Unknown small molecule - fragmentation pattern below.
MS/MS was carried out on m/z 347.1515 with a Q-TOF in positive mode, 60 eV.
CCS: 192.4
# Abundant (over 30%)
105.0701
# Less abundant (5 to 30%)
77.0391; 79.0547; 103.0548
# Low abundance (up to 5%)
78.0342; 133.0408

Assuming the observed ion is [M+H]+, M is 347.1515 - 1.0073 = 346.1442 Da.
Of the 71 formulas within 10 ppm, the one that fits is C20H18N4O2 (+3.6 ppm, RDBE 14).
Working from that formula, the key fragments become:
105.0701 C8H9+, loss of C12H10N4O2
103.0548 C8H7+, loss of C12H12N4O2
79.0547 C6H7+, loss of C14H12N4O2
77.0391 C6H5+, loss of C14H14N4O2; phenyl
Fragment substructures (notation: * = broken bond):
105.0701 *Cc1ccc(C)cc1
103.0548 *Cc1ccc(C)cc1
79.0547 *c1ccc(*)cc1
77.0391 *c1ccc(*)cc1
Structure: Cc1ccc(Cn2cccc(NC(=O)c3cc(C#N)cn3C)c2=O)cc1 (C20H18N4O2).
